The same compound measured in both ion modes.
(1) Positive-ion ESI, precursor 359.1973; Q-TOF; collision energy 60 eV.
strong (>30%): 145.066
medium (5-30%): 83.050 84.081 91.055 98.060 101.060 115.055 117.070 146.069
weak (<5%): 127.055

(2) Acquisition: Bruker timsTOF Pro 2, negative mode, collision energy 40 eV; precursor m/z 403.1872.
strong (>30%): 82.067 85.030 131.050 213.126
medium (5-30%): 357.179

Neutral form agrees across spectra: 358.1900 from 359.1973 as [M+H]+; 358.1890 from 403.1872 as [M+HCOO]-.
Q: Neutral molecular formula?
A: C20H26N2O4
Q: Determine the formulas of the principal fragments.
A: from the [M+HCOO]- precursor, 357.179 C20H25N2O4-, 213.126 C10H17N2O3-, 131.050 C9H7O-, 85.030 C4H5O2-, 82.067 C5H8N-
Q: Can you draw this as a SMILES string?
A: Cc1oc2ccccc2c1CNC(=O)N1CC(C)(C)OC2(CCOC2)C1
